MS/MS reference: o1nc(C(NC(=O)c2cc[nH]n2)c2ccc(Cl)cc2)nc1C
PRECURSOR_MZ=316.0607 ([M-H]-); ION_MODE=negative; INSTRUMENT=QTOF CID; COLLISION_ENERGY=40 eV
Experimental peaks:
Peak m/z: 83.0258,85.0410,92.0258,110.0348,110.0382,205.0176,256.0407
abundance: 569,78,187,1000,174,430,54
CCS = 171.3
